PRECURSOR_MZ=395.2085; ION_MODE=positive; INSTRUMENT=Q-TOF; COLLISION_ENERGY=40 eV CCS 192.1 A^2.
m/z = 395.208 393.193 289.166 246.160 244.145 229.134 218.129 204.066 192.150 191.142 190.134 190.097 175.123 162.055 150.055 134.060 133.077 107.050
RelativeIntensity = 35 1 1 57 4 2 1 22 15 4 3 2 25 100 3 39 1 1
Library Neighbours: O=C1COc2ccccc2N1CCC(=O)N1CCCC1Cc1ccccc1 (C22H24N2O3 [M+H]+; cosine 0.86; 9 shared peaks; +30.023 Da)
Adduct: [M+H]+
Formula: C22H26N4O3
Smiles: O=C(CCN1C(=O)COc2ccccc21)NCc1ccnc(N2CCCCC2)c1
Name: 3-(3-oxo-3,4-dihydro-2H-1,4-benzoxazin-4-yl)-N-{[2-(piperidin-1-yl)pyridin-4-yl]methyl}propanamide
